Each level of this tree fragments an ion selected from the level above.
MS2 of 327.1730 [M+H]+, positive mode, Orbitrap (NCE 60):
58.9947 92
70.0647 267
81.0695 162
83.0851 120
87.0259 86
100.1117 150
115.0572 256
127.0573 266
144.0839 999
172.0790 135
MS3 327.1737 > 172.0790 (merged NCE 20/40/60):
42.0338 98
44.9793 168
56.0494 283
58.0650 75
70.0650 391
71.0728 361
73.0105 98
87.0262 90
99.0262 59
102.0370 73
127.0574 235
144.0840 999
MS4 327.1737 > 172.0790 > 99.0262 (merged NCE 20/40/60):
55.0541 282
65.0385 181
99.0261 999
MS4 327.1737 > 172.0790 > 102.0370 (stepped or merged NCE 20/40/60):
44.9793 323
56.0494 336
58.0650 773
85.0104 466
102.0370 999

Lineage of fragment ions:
C16H27N2O3S+ -(C8H13NO2)-> C8H14NOS+ -(C3H7NO)-> C5H7S+
C16H27N2O3S+ -(C8H13NO2)-> C8H14NOS+ -(C4H6O)-> C4H8NS+
Which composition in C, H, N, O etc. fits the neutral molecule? C16H26N2O3S. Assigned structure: CCC1SC(CC)C(=O)N(CC(=O)NC2CCCCC2)C1=O.
